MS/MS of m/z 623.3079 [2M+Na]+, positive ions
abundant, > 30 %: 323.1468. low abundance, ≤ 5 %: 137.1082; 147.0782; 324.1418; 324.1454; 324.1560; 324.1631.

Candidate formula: C16H20N4O2. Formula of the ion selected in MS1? C32H40N8NaO4+. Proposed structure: c1nn(C)cc1NC(=O)NCC1CCOC1c1ccccc1. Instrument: Bruker timsTOF Pro 2. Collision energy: 60 eV. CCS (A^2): 249.8.
